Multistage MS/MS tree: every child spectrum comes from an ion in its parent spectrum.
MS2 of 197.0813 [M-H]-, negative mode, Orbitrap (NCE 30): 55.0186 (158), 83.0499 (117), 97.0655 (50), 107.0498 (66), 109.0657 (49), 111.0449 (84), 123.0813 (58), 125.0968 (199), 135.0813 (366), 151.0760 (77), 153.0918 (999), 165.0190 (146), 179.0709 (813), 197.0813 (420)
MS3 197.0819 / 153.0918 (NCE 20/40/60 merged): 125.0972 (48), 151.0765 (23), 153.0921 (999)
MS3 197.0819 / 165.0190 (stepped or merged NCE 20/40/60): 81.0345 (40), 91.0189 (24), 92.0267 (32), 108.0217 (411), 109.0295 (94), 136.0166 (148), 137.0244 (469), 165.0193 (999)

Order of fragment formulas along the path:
C10H13O4-, minus CO2 gives C9H13O2-
C10H13O4-, minus C2H8 gives C8H5O4-
Give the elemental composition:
C10H14O4
Structure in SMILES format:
CC1=C(CCCCC(=O)O)COC1=O
